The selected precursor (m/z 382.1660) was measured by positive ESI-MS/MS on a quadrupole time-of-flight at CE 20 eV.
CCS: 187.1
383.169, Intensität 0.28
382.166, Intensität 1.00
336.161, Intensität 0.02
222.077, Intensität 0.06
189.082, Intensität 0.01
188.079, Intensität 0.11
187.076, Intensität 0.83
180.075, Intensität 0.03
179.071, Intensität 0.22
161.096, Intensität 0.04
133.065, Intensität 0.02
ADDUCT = [M+H]+
FORMULA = C22H23NO5
FRAGMENTS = 222.077 C11H12NO4+; 187.076 C12H11O2+; 179.071 C10H11O3+
GROUPS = carboxylic acid; amide; benzene ring; furan
NAME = 2-(4-{2-[(3,4,7-trimethyl-1-benzofuran-2-yl)formamido]ethyl}phenoxy)acetic acid
SMILES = Cc1ccc(C)c2c(C)c(C(=O)NCCc3ccc(OCC(=O)O)cc3)oc12
